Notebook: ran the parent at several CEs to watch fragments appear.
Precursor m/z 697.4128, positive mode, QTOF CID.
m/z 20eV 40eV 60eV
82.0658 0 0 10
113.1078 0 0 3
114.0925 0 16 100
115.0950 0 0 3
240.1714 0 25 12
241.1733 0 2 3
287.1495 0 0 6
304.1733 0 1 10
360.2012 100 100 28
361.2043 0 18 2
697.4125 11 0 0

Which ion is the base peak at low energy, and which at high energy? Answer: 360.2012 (C16H27N5NaO3+) and 114.0925 (C6H12NO+), respectively.
{"adduct": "[2M+Na]+", "fragments": "360.2012 C16H27N5NaO3+; 240.1714 C12H22N3O2+; 114.0925 C6H12NO+", "formula": "C16H27N5O3", "smiles": "CCc1nc(CN2CCN(C(=O)C3CC(OC)CN3C)CC2)no1"}
